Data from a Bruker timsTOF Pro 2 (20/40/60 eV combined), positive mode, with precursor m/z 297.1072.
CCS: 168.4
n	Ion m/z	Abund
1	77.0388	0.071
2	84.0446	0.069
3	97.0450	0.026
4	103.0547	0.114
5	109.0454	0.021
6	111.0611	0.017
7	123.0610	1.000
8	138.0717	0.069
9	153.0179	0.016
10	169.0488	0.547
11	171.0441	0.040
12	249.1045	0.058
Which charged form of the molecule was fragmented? [M+H]+. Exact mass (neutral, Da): 296.0995. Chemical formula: C14H17FN2O2S. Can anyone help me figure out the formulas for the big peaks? 169.0488 C9H10FS+, 123.0610 C8H8F+, 103.0547 C8H7+, 84.0446 C4H6NO+, 77.0388 C6H5+. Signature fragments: 109.0454 = fluorobenzyl; 77.0388 = phenyl. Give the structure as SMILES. CSCc1cc(F)ccc1CNC(=O)C1CCC(=O)N1.
